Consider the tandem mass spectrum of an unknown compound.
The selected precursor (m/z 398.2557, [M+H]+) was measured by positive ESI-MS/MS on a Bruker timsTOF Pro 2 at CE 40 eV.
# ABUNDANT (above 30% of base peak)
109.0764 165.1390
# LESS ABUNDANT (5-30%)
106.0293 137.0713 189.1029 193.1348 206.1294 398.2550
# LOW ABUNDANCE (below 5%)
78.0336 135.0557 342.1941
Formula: C22H31N5O2
Smiles: Cc1nn(CC(C)C)c(C)c1CC(=O)NC1CCN(C(=O)c2ccncc2)CC1
